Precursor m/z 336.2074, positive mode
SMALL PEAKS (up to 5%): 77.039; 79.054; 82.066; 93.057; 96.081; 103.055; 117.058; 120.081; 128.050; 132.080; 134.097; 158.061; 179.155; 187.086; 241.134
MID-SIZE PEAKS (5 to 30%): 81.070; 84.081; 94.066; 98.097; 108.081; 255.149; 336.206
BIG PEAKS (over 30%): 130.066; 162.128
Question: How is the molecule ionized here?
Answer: [M+H]+
Question: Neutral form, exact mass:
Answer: 335.1998
Question: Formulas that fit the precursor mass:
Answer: C21H25N3O (+1.1 ppm), C13H29N5O3S (+3.0 ppm), C19H30NO2P (-3.9 ppm), C16H31FNO3P (-7.3 ppm); 20 CHNOPSFCl formulas within 10 ppm
Question: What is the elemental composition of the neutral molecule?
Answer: C21H25N3O
Question: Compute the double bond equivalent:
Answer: 11
Question: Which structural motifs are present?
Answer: amide; benzene ring; indole
Question: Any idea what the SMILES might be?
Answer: Cn1cccc1C1CCCCCN1C(=O)Cc1c[nH]c2ccccc12
Question: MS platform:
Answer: Bruker timsTOF Pro 2
Question: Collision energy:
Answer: 20/40/60 eV combined
Question: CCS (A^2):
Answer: 174.9
